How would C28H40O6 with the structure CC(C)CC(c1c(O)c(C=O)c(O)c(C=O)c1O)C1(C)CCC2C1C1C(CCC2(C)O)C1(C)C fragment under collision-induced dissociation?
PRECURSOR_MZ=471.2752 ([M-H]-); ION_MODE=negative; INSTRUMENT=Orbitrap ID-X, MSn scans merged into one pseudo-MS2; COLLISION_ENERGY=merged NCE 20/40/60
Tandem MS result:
| mass | Rel. Int. | Annotation |
| --- | --- | --- |
| 63.0239 | 22 | C5H3- |
| 65.0032 | 9 |  |
| 67.0188 | 9 | C4H3O- |
| 68.9981 | 39 |  |
| 86.0161 | 9 |  |
| 87.0239 | 9 |  |
| 89.0397 | 6 |  |
| 91.0188 | 58 |  |
| 92.9982 | 7 |  |
| 109.0295 | 12 | C6H5O2- |
| 115.0189 | 16 |  |
| 133.0295 | 13 |  |
| 161.0244 | 6 | C9H5O3- |
| 165.0191 | 13 | C8H5O4- |
| 177.0191 | 29 | C9H5O4- |
| 190.9982 | 6 | C9H3O5- |
| 193.0137 | 20 | C9H5O5- |
| 202.9982 | 12 |  |
| 205.0135 | 100 | C10H5O5- |
| 207.0291 | 54 | C10H7O5- |
